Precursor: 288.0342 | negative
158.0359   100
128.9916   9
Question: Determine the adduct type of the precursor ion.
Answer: [M-H]-
Question: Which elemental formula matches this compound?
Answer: C14H9ClFN3O
Question: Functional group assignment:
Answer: amide, benzene ring, pyrazole, aryl fluoride, aryl chloride
Question: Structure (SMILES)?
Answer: O=C(Nc1ccc2cn[nH]c2c1)c1c(F)cccc1Cl
Question: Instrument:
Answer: Bruker timsTOF Pro 2
Question: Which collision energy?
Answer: 20 eV
Question: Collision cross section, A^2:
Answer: 164.9
